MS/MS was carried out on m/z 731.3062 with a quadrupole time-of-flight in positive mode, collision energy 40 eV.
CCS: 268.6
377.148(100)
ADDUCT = [2M+Na]+
FORMULA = C20H22N2O4
PRECURSOR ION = C40H44N4NaO8+
FRAGMENTS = 377.148 C20H22N2NaO4+
